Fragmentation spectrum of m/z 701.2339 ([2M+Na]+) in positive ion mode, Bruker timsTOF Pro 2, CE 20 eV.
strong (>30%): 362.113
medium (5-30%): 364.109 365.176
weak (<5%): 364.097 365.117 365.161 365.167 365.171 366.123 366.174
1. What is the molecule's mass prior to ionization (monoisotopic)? 339.1237
2. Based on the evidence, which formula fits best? C17H22ClNO4
3. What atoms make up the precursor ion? C34H44Cl2N2NaO8+
4. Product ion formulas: 362.113 C17H22ClNNaO4+
